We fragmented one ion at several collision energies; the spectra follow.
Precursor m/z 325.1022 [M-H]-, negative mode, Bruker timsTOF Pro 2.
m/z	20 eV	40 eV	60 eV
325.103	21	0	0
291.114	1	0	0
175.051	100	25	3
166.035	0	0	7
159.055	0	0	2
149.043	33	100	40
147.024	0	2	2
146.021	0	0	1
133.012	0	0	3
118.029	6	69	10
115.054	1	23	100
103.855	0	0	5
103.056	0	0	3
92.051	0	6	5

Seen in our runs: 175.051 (C9H7N2O2-) tops the low-energy scan, 115.054 (C9H7-) tops the high-energy scan.
Main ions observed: 175.051 C9H7N2O2-; 149.043 C9H9S-; 118.029 C7H4NO-; 115.054 C9H7-. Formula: C18H18N2O2S. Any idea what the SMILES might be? c1ccc2c(c1)CCSC2C(=O)Nc1cccc(C(=O)NC)c1.
